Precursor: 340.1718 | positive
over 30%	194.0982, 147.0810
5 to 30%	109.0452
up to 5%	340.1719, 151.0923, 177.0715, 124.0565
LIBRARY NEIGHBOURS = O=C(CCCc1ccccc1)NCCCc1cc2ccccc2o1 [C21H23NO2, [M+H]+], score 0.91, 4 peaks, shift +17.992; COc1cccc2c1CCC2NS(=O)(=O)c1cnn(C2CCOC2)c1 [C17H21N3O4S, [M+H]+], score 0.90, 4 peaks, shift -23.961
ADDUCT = [M+H]+
CANDIDATE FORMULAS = C8H21F4N7O3 (+1.0 ppm), C12H24F2N5O2P (+2.8 ppm), C21H22FNO2 (+3.1 ppm), C21H25NOS (-3.4 ppm), C16H23ClFN5 (+5.7 ppm); 34 CHNOPSFCl formulas within 10 ppm
FORMULA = C21H22FNO2
FRAGMENTS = 194.0982 C11H13FNO+, 151.0923 C10H12F+, 147.0810 C10H11O+, 109.0452 C7H6F+
DIAGNOSTIC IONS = 109.0452 = fluorobenzyl
NAME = 1-[(2-fluorophenyl)methyl]-N-(4-methoxy-2,3-dihydro-1H-inden-1-yl)cyclopropane-1-carboxamide
SMILES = c1(F)ccccc1CC1(C(=O)NC2CCc3c(OC)cccc32)CC1
INSTRUMENT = Bruker timsTOF Pro 2
COLLISION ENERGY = 20 eV
CCS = 178.7
